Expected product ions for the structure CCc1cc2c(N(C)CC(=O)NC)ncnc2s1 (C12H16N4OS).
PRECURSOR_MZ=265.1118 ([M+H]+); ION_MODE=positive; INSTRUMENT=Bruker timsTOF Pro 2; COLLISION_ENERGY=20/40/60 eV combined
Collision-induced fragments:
Medium: 149.017	150.025	163.033	164.041	165.045	177.036	178.045	194.069	206.075	207.083
Large: 192.060	265.113
